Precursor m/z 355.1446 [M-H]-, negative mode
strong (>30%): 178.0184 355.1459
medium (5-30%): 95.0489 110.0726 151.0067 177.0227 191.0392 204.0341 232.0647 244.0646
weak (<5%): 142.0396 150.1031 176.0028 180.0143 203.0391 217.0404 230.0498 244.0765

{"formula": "C18H21ClN6", "fragments": "232.0647 C12H11ClN3-, 191.0392 C10H8ClN2-, 178.0184 C8H5ClN3-, 177.0227 C9H6ClN2-, 110.0726 C5H8N3-", "smiles": "Cc1cc(N2CCCC(Nc3ncnc4cc(Cl)ccc34)C2)n(C)n1", "instrument": "Bruker timsTOF Pro 2", "collision_energy": "40 eV", "ccs": "189.9"}
